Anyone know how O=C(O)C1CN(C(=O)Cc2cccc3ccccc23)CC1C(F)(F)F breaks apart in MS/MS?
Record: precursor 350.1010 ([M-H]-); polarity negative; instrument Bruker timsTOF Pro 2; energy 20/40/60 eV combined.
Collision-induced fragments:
peak 114.0360 6 | peak 118.0474 5 <C5H6F2N-> | peak 141.0710 12 <C11H9-> | peak 142.0310 7 <C6H5FNO2-> | peak 162.0375 10 <C6H6F2NO2-> | peak 166.0665 25 <C12H8N-> | peak 182.0437 100 <C6H7F3NO2-> | peak 350.1014 21 <C18H15F3NO3->
CCS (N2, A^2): 178.2
